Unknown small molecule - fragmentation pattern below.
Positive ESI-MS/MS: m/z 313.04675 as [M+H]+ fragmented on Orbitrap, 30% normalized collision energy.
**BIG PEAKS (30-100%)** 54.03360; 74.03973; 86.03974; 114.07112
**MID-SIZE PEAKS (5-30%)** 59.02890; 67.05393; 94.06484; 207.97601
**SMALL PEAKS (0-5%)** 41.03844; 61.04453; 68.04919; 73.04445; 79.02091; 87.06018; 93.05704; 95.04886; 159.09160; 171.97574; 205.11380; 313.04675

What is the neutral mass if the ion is [M+H]+? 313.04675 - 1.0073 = 312.0395 Da.
Elemental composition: C12H14BrFN4, +2.8 ppm, RDBE 7.
Fragment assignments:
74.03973 C3H5FN+, loss of C9H10BrN3
68.04919 C4H6N+, loss of C8H9BrFN3
61.04453 C3H6F+, loss of C9H9BrN4
59.02890 C3H4F+, loss of C9H11BrN4
54.03360 C3H4N+, loss of C9H11BrFN3
Proposed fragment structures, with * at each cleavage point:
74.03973 *NCCCF
68.04919 *CCCNC*
61.04453 *CCCF
59.02890 *CCCF
Spectrum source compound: c1c(CNCCCF)nnn1-c1ccccc1Br, C12H14BrFN4.
